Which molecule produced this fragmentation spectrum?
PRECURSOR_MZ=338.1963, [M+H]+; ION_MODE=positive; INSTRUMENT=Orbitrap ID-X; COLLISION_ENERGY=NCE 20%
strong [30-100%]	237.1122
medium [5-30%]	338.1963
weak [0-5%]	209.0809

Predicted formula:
C18H27NO5
SMILES:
CCOc1cc(C(=O)NCC2CCCO2)cc(OCC)c1OCC
